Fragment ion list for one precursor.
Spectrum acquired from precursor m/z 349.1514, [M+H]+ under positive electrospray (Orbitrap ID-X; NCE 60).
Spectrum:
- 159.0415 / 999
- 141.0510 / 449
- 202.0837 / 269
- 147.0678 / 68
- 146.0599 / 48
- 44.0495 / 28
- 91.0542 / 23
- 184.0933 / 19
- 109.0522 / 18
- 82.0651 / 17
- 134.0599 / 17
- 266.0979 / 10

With [M+H]+ as the ion type, we get M = 349.1514 - 1.0073 = 348.1441.
Entry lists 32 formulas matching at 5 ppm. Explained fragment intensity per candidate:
C17H16N8O -1.7 ppm, 76%
C12H16F4N8 +2.1 ppm, 92%
C19H19F3N2O -2.4 ppm, 99%
C14H25N2O6P -2.6 ppm, 73%
C14H17FN8O2 -5.0 ppm, 76%
Result: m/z 147.0678 explained (C9H9NO+, C19H19F3N2O); not explained (C12H16F4N8).
Chosen: C19H19F3N2O. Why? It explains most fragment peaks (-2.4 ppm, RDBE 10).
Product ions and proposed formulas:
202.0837 C10H11F3N+, loss of C9H9NO
159.0415 C8H6F3+, loss of C11H14N2O
147.0678 C9H9NO+, loss of C10H11F3N
146.0599 C9H8NO+, loss of C10H12F3N
141.0510 C8H7F2+, loss of C11H13FN2O
Substructures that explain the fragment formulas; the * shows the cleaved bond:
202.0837 *CN(C*)Cc1cccc(C(F)(F)F)c1
159.0415 *Cc1cccc(C(F)(F)F)c1
147.0678 *C1CC(*)c2cccc(=O)n2C1
146.0599 *C1CC(*)c2cccc(=O)n2C1
Solution: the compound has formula C19H19F3N2O and SMILES O=c1cccc2n1CC1CC2CN(Cc2cccc(C(F)(F)F)c2)C1.
Isomers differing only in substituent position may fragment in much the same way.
